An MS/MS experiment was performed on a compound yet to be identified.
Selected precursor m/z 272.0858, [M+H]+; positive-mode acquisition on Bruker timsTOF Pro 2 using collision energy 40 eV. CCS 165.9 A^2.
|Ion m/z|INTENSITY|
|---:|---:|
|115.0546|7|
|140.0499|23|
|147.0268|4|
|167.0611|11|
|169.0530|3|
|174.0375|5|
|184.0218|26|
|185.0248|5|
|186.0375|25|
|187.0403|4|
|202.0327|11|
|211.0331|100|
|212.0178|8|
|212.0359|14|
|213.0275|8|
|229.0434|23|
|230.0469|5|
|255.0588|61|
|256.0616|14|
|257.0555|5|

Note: [M+H]+ assumed; M = 272.0858 - 1.0073 = 271.0785 Da.
How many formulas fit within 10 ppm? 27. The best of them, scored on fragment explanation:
C8H12F3N3O4 +2.0 ppm, 75%
C14H13N3OS +2.2 ppm, 85%
C11H11F2N3O3 +6.2 ppm, 71%
C7H10FN9S +7.9 ppm, 79%
C6H12ClF2N7O +9.3 ppm, 68%
C14H13N3OS accounts for m/z 212.0178 as C12H6NOS+, something the runner-up C7H10FN9S cannot do.
Best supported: C14H13N3OS, mass error +2.2 ppm, RDBE 10.
Reading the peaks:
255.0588 C14H11N2OS+, loss of ammonia (H3N)
229.0434 C12H9N2OS+, loss of C2H5N
212.0178 C12H6NOS+, loss of C2H8N2
211.0331 C12H7N2S+, loss of C2H7NO
What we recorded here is 3-(2-aminoethyl)-5-phenyl-3H,4H-thieno[2,3-d]pyrimidin-4-one, with formula C14H13N3OS and SMILES NCCn1cnc2scc(-c3ccccc3)c2c1=O.
